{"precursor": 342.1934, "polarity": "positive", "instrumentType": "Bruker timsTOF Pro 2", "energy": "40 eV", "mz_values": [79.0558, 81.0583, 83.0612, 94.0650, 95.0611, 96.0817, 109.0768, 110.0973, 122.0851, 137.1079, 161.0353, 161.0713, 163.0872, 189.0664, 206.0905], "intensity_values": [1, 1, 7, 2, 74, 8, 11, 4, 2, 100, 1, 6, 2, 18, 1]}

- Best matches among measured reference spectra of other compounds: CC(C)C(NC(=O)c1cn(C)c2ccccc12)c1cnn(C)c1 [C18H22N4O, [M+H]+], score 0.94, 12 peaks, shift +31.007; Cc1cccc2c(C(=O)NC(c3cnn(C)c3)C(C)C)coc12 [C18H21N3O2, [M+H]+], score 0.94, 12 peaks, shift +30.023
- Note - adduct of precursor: [M+H]+
- Candidate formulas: C18H23N5O2 (+2.8 ppm), C14H31NO6S (-3.2 ppm), C10H28ClN9S (-4.6 ppm), C13H23F4N5O (+6.6 ppm), C15H27N5O2S (-7.1 ppm); 32 CHNOPSFCl formulas within 10 ppm
- Give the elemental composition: C18H23N5O2
- Assigned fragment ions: 189.0664 C10H9N2O2+; 137.1079 C8H13N2+; 95.0611 C5H7N2+
- Putative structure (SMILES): CCn1c(=O)[nH]c2ccc(C(=O)NC(c3cnn(C)c3)C(C)C)cc21
- Structure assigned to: 3-ethyl-N-[2-methyl-1-(1-methyl-1H-pyrazol-4-yl)propyl]-2-oxo-2,3-dihydro-1H-1,3-benzodiazole-5-carboxamide
